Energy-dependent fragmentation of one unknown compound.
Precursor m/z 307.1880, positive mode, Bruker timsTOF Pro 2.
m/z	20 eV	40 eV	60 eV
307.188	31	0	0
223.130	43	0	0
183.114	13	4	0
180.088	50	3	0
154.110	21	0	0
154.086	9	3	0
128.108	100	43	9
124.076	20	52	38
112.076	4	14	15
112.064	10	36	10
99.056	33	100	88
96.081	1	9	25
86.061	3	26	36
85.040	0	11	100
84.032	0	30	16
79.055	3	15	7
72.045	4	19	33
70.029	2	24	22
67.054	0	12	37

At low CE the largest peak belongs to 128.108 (C7H14NO+); by high CE, 85.040 (C3H5N2O+) is largest.
Q: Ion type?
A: [M+H]+
Q: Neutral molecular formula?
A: C14H22N6O2
Q: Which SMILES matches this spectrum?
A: O=C(NCc1nnnn1CC1CC1)N1CCOCC1C1CC1
Q: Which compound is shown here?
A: 3-cyclopropyl-N-{[1-(cyclopropylmethyl)-1H-1,2,3,4-tetrazol-5-yl]methyl}morpholine-4-carboxamide
